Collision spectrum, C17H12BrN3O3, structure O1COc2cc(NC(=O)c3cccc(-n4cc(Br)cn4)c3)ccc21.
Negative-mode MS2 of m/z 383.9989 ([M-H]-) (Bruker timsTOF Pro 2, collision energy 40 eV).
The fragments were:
78.920; 44 = Br- / 134.024; 100 = C7H4NO2- / 144.940; 43 = C3H2BrN2- /
220.972; 37 = C9H6BrN2- / 249.068; 24 / 353.990; 12 = C16H9BrN3O2- /
354.997; 66 = C16H10BrN3O2-
Ion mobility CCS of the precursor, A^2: 185.7
